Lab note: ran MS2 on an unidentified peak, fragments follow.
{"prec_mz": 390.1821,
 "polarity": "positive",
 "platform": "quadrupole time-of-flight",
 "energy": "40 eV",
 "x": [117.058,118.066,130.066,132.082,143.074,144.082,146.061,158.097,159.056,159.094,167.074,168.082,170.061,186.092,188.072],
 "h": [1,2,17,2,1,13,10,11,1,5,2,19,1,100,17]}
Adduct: [M+H]+
Neutral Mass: 389.1739
Precursor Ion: C23H24N3O3+
Formula: C23H23N3O3
Rdbe: 14
Groups: carboxylic acid; amide; benzene ring; indole
Smiles: O=C(CCCc1c[nH]c2ccccc12)NC(Cc1c[nH]c2ccccc12)C(=O)O
